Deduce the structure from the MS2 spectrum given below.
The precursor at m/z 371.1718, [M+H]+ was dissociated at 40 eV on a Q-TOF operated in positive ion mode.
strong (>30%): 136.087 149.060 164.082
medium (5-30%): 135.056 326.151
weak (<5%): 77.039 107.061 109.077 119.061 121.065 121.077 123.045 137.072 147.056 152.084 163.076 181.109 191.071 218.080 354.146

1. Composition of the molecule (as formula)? C19H22N4O4
2. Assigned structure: Cn1ncc2c1CCN(C(=O)CCc1ccc3c(c1)OCCO3)C2C(N)=O
